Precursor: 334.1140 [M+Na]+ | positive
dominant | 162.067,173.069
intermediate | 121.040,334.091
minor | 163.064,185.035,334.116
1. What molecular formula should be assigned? C15H16F3N3O
2. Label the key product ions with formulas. 173.069 C8H10N2NaO+, 121.040 C6H5N2O+
3. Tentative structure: CN(C)C(=O)c1ccc(CNc2ccc(C(F)(F)F)cc2)[nH]1
4. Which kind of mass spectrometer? Bruker timsTOF Pro 2
5. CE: 20 eV
6. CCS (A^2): 168.3
